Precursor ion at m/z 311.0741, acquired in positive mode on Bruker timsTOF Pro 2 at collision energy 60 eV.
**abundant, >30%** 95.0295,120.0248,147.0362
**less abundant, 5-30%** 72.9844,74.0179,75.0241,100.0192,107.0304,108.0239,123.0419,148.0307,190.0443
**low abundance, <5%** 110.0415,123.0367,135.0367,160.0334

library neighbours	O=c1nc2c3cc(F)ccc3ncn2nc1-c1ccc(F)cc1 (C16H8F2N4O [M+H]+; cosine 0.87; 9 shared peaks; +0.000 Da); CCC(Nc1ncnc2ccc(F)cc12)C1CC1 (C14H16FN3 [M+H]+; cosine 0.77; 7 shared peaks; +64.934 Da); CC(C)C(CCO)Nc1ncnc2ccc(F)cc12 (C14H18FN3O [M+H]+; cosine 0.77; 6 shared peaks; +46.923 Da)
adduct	[M+H]+
formula	C16H8F2N4O
precursor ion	C16H9F2N4O+
smiles	n12cnc3cc(F)ccc3c1nc(=O)c(-c1ccc(F)cc1)n2
name	9-fluoro-3-(4-fluorophenyl)-2H-[1,2,4]triazino[2,3-c]quinazolin-2-one
